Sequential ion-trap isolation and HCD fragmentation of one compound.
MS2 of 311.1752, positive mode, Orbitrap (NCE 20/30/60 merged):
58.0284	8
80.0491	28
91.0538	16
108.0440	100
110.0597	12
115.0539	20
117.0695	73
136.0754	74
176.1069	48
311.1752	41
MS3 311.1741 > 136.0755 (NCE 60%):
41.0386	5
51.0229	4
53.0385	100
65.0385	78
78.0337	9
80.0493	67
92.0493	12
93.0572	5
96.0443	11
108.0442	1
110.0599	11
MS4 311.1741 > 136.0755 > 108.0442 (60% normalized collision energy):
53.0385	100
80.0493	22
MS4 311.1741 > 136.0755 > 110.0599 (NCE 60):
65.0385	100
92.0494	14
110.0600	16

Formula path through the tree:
C19H23N2O2+ -(C11H13NO)-> C8H10NO+ -(C2H4)-> C6H6NO+
C19H23N2O2+ -(C11H13NO)-> C8H10NO+ -(C2H2)-> C6H8NO+
{"adduct": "[M+H]+", "formula": "C19H22N2O2", "smiles": "CCOc1ncccc1CN(C)C(=O)C1(c2ccccc2)CC1", "name": "N-[(2-ETHOXYPYRIDIN-3-YL)METHYL]-N-METHYL-1-PHENYLCYCLOPROPANE-1-CARBOXAMIDE"}
